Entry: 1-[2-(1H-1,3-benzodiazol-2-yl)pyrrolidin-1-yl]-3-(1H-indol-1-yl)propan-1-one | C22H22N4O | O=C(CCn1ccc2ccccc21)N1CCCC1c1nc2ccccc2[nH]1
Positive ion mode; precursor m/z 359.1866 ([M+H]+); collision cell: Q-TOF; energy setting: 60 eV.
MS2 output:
70.066 16 C4H8N+
77.039 4 C6H5+
92.050 7 C6H6N+
103.055 8
119.061 73 C7H7N2+
128.049 3 C9H6N+
130.065 100 C9H8N+
155.063 3
156.069 90 C10H8N2+
159.091 5 C10H11N2+
169.077 15 C11H9N2+
171.092 85 C11H11N2+
CCS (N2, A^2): 179.6
